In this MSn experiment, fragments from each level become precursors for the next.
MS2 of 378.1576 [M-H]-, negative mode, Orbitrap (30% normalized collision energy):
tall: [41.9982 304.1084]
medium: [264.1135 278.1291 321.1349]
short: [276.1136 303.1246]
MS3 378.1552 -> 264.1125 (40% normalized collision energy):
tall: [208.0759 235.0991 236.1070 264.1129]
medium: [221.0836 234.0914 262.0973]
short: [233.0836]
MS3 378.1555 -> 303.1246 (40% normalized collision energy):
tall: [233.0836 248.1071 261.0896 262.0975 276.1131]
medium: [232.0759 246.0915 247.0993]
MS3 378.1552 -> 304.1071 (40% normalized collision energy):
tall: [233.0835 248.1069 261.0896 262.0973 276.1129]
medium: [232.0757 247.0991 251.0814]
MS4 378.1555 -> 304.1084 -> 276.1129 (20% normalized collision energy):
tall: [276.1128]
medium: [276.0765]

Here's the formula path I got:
C20H20N5O3- -(C4H6N2O2)-> C16H14N3O-
C20H20N5O3- -(C2H5NO2)-> C18H15N4O-
C20H20N5O3- -(C2H6N2O)-> C18H14N3O2- -(CO)-> C17H14N3O-
So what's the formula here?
C20H21N5O3
Suggested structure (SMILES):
CNC(=O)NC(=O)Cn1c2c(c(=O)n3nc(-c4cccc(C)c4)cc13)CCC2
